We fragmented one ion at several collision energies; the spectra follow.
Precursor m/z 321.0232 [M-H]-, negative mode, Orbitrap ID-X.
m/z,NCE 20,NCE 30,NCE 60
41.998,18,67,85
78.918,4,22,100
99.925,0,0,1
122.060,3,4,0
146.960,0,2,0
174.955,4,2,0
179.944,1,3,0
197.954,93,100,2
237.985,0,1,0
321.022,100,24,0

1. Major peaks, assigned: 197.954 C7H5BrNO-; 41.998 CNO-
2. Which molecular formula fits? C14H15BrN2O2
3. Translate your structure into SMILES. O=C(NC1CC(=O)N(C2CC2)C1)c1ccc(Br)cc1
4. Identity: 4-bromo-N-(1-cyclopropyl-5-oxopyrrolidin-3-yl)benzamide
